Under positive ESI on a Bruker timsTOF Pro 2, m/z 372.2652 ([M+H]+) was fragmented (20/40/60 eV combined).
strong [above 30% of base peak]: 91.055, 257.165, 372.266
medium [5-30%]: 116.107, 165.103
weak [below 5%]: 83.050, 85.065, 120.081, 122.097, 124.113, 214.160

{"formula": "C22H33N3O2", "name": "rac-3-[(3aR,7aS)-2-benzyl-octahydro-1H-isoindol-5-yl]-1-methyl-1-(oxan-4-yl)urea", "smiles": "CN(C(=O)NC1CCC2CN(Cc3ccccc3)CC2C1)C1CCOCC1"}
